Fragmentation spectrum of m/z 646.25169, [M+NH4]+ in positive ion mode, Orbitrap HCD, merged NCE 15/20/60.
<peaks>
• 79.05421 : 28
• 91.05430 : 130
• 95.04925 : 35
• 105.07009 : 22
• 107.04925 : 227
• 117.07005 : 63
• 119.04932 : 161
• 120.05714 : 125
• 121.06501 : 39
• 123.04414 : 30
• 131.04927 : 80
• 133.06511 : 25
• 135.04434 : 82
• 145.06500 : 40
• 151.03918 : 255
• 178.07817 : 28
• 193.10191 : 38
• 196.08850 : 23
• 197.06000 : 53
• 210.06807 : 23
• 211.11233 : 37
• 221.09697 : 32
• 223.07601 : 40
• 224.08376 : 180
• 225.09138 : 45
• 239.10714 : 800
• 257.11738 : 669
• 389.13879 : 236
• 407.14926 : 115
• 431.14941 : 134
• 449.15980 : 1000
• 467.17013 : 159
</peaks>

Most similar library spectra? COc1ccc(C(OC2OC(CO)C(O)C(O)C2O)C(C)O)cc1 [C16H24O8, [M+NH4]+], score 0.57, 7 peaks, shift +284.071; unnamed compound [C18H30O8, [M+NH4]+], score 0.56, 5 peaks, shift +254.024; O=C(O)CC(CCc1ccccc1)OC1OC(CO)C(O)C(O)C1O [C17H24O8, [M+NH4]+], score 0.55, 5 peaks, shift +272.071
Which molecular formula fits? C32H36O13
Main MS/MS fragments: 467.17013 C26H27O8+; 449.15980 C26H25O7+; 389.13879 C24H21O5+; 151.03918 C8H7O3+; 107.04925 C7H7O+
Peaks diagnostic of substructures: 107.04925 = hydroxybenzyl, 91.05430 = benzyl/tropylium
Rings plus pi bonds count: 15
Compound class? Phenylpropanoids and polyketides / Macrolides and analogues
Biosynthetic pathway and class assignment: Terpenoids > Monoterpenoids
Predicted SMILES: CC=C1C(OC2OC(CO)C(O)C(O)C2O)OC=C2C(=O)OCCc3ccc(O)c(c3)Oc3ccc(cc3)CCOC(=O)CC21
Which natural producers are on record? Fraxinus uhdei
